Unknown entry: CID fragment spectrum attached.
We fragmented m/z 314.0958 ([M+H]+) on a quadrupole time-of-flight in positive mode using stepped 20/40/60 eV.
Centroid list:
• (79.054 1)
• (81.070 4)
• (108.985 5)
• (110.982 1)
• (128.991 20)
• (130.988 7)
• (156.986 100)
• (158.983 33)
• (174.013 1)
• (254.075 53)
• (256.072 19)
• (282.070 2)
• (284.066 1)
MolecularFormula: C15H17ClFNO3
Assigned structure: COC(=O)C1(NC(=O)c2c(F)cccc2Cl)CCCCC1
